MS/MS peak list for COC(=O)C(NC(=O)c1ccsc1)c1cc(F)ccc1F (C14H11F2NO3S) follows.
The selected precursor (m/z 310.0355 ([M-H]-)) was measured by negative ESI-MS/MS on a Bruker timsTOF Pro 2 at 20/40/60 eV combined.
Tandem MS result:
strong [30-100%]	278.0105, 234.0191
medium [5-30%]	214.0130, 250.0148, 258.0027, 93.0145, 113.0205
weak [0-5%]	194.0059
Collision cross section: 168.8
